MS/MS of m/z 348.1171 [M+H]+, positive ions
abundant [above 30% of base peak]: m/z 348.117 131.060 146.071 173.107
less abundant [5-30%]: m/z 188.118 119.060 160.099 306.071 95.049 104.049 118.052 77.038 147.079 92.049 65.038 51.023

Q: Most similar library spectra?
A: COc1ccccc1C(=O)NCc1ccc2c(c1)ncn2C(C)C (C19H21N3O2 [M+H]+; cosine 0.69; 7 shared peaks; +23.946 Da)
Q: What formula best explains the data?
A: C17H18FN3O2S
Q: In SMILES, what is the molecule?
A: CCCn1cnc2cc(CNS(=O)(=O)c3ccc(F)cc3)ccc21
Q: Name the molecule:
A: 4-FLUORO-N-[(1-PROPYL-1H-1,3-BENZODIAZOL-5-YL)METHYL]BENZENE-1-SULFONAMIDE
Q: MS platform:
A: Orbitrap ID-X, MSn scans merged into one pseudo-MS2
Q: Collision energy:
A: stepped or merged NCE 20/40/45/60
